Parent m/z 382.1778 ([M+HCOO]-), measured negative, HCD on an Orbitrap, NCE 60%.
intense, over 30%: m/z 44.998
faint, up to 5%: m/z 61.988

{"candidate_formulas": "C13H23N9S (-0.3 ppm), C20H23N3O2 (+1.7 ppm), C12H24F5N3O2 (+2.2 ppm), C10H24FN9OS (-3.7 ppm), C19H28ClNO2 (-3.7 ppm); 15 CHNOPSFCl formulas within 5 ppm", "formula": "C20H23N3O2", "rdbe": "11", "groups": "lactam; urea; benzene ring", "smiles": "Cc1ccc(N2CC(CNC(=O)NCc3ccccc3)CC2=O)cc1"}
